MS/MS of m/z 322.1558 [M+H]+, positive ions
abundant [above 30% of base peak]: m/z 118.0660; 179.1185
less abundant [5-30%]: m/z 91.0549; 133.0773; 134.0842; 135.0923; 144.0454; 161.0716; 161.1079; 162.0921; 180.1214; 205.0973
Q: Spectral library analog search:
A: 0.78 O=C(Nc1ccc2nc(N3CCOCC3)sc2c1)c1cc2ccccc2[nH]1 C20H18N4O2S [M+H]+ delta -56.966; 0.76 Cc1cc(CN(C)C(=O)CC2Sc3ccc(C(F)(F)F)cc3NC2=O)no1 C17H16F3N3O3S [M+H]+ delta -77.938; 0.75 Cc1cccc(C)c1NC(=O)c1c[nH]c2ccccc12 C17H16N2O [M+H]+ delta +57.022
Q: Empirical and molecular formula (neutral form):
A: C19H19N3O2
Q: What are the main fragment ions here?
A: 179.1185 C10H15N2O+, 144.0454 C9H6NO+, 135.0923 C8H11N2+, 134.0842 C8H10N2+, 118.0660 C8H8N+
Q: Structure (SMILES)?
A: O=C(Nc1cccc(N2CCOCC2)c1)c1cc2ccccc2[nH]1
Q: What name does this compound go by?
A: N-[3-(morpholin-4-yl)phenyl]-1H-indole-2-carboxamide
Q: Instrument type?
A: Bruker timsTOF Pro 2
Q: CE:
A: 40 eV
Q: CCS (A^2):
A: 186.7
